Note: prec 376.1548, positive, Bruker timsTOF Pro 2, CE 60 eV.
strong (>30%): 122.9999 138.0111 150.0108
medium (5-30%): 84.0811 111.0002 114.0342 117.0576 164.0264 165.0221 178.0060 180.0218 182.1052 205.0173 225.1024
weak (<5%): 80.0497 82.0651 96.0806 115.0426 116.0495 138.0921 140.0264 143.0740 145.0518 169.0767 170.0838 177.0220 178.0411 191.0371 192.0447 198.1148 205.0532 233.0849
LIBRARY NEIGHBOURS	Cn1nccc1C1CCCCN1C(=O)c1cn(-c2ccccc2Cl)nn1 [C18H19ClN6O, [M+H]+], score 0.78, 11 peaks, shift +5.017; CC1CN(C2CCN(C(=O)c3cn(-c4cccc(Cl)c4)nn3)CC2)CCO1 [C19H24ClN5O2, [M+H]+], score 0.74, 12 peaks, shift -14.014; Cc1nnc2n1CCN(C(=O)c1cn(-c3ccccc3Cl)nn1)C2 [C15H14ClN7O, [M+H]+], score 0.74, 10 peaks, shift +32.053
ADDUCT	[M+H]+
FORMULA	C18H22ClN5O2
SMILES	C(=O)(c1cn(-c2cccc(Cl)c2)nn1)N1CCCCC1CC(=O)NCC
